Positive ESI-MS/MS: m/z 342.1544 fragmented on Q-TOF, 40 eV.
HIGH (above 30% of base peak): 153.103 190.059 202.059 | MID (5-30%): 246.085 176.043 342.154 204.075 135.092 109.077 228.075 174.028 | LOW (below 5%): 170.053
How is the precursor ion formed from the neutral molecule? [M+H]+. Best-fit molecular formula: C15H18F3N5O. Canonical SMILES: Cc1cc(C)n(CC2CN(c3nccc(C(F)(F)F)n3)CCO2)n1.
